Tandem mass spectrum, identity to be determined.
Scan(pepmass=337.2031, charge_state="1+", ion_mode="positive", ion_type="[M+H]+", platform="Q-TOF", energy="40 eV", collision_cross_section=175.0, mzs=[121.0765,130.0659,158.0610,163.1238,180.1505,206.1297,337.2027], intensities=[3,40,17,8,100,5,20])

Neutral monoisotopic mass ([M+H]+): 337.2031 - 1.0073 = 336.1958 Da
25 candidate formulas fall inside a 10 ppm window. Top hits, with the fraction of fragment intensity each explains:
C17H25FN4O2 -1.0 ppm, 100%
C20H24N4O +2.4 ppm, 100%
C13H21FN10 +7.0 ppm, 88%
C17H28N4OS -7.6 ppm, 100%
Coverage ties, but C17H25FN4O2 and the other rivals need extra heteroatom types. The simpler C20H24N4O is right (+2.4 ppm; RDBE 11).
Assigned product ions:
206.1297 C11H16N3O+, loss of C9H9N
180.1505 C10H18N3+, loss of C10H7NO
163.1238 C10H15N2+, loss of C10H10N2O
158.0610 C10H8NO+, loss of C10H17N3
130.0659 C9H8N+, loss of C11H17N3O; indolylmethyl (quinolinium)
121.0765 C7H9N2+, loss of C13H16N2O
Each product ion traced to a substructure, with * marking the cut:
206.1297 *C(=O)N1CCCC(Cc2nccn2C)C1
180.1505 *N1CCCC(Cc2nccn2C)C1
163.1238 *CCCC(C*)Cc1nccn1C
158.0610 *C(=O)Cc1c[nH]c2ccccc12
Assigned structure Cn1ccnc1CC1CCCN(C(=O)Cc2c[nH]c3ccccc23)C1; molecular formula C20H24N4O.
